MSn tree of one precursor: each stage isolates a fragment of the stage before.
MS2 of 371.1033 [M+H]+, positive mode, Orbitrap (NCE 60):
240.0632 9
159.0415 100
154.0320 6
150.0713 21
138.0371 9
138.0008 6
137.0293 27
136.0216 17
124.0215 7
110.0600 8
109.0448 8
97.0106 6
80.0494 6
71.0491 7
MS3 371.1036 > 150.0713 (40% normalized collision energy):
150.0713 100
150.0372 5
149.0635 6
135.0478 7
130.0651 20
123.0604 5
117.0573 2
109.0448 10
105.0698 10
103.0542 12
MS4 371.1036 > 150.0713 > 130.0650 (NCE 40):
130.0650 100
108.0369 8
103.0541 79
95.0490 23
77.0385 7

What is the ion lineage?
C17H18F3N2O2S+ -(C8H9F2NO2S)-> C9H9FN+ -(FH)-> C9H8N+
{"formula": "C17H17F3N2O2S", "smiles": "CN(Cc1ccccc1C(F)(F)F)C(=O)c1cnc(C2CCCO2)s1"}
